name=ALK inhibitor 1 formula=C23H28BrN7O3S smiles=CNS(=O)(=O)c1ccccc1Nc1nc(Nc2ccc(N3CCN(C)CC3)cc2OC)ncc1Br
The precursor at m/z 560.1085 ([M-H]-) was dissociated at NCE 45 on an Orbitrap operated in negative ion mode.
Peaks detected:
78.9184:100,230.1165:8,245.1398:6,371.1612:9,372.1690:11,400.1878:11,452.0953:8,465.1570:7
